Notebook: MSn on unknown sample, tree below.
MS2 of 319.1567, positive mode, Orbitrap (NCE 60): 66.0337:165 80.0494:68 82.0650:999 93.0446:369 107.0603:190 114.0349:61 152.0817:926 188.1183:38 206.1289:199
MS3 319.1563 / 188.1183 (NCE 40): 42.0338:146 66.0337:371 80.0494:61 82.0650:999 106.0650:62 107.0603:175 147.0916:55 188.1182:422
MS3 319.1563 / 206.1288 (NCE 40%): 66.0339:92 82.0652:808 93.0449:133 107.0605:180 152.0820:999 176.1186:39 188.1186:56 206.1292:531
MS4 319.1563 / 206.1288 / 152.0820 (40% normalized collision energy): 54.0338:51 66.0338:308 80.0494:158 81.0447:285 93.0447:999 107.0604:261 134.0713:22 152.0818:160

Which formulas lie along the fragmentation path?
C16H20FN4O2+, minus C5H6FNO2 gives C11H14N3+
C16H20FN4O2+, minus C5H4FNO gives C11H16N3O+, minus C4H6 gives C7H10N3O+
Name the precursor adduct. [M+H]+
Best-fit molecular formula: C16H19FN4O2
Title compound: (4-{4-[(3-fluoropyridin-2-yl)oxy]piperidin-1-yl}-6-methylpyrimidin-2-yl)methanol
Give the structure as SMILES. Cc1cc(N2CCC(Oc3ncccc3F)CC2)nc(CO)n1
